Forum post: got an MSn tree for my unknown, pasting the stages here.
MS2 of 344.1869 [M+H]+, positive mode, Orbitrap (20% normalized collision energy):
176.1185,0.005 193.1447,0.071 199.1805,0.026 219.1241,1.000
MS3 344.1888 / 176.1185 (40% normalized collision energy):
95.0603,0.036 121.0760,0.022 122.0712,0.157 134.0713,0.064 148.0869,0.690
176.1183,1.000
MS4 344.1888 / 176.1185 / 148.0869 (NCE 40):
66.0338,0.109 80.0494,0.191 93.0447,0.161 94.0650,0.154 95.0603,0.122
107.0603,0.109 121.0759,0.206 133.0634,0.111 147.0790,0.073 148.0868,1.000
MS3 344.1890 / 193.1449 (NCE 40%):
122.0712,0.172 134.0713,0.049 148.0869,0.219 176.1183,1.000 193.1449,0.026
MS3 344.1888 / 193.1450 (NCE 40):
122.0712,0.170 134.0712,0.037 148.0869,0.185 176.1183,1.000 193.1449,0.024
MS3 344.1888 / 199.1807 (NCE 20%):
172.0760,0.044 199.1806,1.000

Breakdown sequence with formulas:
C18H23FN5O+, minus C8H9FN2O gives C10H14N3+, minus C2H4 gives C8H10N3+
C18H23FN5O+, minus C8H6FNO gives C10H17N4+
C18H23FN5O+, minus C8H6FNO gives C10H17N4+
{"formula": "C18H22FN5O", "smiles": "Cc1ccc(N2CCCC(NC(=O)NCc3cccc(F)c3)C2)nn1"}
